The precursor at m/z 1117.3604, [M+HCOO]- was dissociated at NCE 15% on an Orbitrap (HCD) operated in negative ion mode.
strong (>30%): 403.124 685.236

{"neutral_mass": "1072.3635", "formula": "C48H64O27", "class": "Saccharolipids", "np_class": "Terpenoids > Monoterpenoids > Secoiridoid monoterpenoids", "smiles": "CC=C1C(OC2OC(CO)C(O)C(O)C2O)OC=C(C(=O)OC)C1CC(=O)OCC1OC(OCCc2ccc(OC(=O)CC3C(C(=O)OC)=COC(OC4OC(CO)C(O)C(O)C4O)C3=CC)cc2)C(O)C(O)C1O", "name": "GI-3", "main_family": "Oleaceae"}
